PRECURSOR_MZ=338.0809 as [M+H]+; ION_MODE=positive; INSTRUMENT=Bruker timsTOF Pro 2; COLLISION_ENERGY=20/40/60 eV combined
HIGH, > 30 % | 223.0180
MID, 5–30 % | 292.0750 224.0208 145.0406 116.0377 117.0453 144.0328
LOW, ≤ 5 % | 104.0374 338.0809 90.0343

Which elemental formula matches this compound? C14H15N3O5S. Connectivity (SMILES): c1(C(=O)N2CCCC2C(=O)O)nc(S(C)(=O)=O)n2ccccc12.
